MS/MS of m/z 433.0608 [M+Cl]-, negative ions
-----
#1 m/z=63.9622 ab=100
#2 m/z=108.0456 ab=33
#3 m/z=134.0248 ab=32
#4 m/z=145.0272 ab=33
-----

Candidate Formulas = C18H17F3N2O3S (+0.5 ppm), C22H19ClO5 (-1.8 ppm), C23H14N2O5 (+2.8 ppm), C14H24FN2O4PS2 (+3.7 ppm); 109 CHNOPSFCl formulas within 5 ppm
Formula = C18H17F3N2O3S
Precursor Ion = C18H17ClF3N2O3S-
Smiles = O=C(Nc1ccc(N2CCCCS2(=O)=O)cc1)c1ccccc1C(F)(F)F
Instrument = Orbitrap ID-X
Collision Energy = NCE 60
